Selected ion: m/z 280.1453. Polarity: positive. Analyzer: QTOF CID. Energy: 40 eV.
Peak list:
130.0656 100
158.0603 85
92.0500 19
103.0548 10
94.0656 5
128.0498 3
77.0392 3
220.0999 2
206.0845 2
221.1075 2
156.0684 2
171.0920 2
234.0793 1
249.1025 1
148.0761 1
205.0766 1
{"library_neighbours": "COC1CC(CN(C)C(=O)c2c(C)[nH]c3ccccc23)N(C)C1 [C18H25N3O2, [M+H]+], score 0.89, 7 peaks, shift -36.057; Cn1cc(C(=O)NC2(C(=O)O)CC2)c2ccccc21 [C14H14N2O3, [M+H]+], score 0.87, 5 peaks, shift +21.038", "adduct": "[M+H]+", "candidate_formulas": "C17H17N3O (+3.1 ppm), C7H18FN9S (-3.5 ppm), C16H22ClNO (-3.5 ppm), C10H14FN9 (+8.6 ppm), C14H21N3OS (-9.0 ppm); 15 CHNOPSFCl formulas within 10 ppm", "formula": "C17H17N3O", "fragments": "158.0603 C10H8NO+; 130.0656 C9H8N+; 92.0500 C6H6N+", "groups": "amide, benzene ring, pyridine, indole", "smiles": "CN(Cc1cccnc1)C(=O)c1cccc2c1ccn2C"}
